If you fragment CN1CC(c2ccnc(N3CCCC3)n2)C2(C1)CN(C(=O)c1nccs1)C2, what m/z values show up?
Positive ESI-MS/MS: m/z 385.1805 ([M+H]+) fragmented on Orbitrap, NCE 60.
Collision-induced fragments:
```text
58.0647;59 C3H8N+
172.0865;71 C10H10N3+
187.1098;91 C11H13N3+
200.1178;645 C12H14N3+
214.1336;124 C13H16N3+
243.1239;1000 C13H15N4O+
257.1396;205 C14H17N4O+
300.1822;69 C16H22N5O+
```
